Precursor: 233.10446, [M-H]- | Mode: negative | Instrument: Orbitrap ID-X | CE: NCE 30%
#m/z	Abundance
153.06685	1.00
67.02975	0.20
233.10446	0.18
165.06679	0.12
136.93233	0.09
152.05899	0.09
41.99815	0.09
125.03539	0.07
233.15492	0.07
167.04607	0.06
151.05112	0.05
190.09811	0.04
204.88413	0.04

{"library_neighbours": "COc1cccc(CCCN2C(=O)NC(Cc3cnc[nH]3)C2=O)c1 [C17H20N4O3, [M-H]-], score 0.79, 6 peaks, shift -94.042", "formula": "C11H14N4O2", "fragments": "165.06679 C8H9N2O2-, 153.06685 C7H9N2O2-, 152.05899 C7H8N2O2-, 67.02975 C3H3N2-, 41.99815 CNO-", "diagnostic_ions": "41.99815 = cyanate", "class": "Carboxylic acids and derivatives / Amino acids, peptides, and analogues", "groups": "lactam, piperazine, pyrrolidine, imidazole", "smiles": "O=C1NC(Cc2cnc[nH]2)C(=O)N2CCCC12", "name": "Cyclo(his-pro)"}
